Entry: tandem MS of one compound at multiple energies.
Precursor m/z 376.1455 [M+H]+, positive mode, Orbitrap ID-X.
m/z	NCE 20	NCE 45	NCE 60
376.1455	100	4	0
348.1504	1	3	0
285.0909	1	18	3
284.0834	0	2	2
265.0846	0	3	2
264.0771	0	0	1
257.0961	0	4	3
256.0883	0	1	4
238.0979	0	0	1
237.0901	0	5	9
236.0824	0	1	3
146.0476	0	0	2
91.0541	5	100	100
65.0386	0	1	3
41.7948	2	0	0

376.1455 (C22H19FN3O2+) is most intense at low collision energy but is overtaken by 91.0541 (C7H7+) at high collision energy.
FORMULA	C22H18FN3O2
CLASS	Organoheterocyclic compounds > Diazanaphthalenes > Benzodiazines
SMILES	Cc1cc(F)c(Nc2ncnc3cc(OCc4ccccc4)ccc23)cc1O
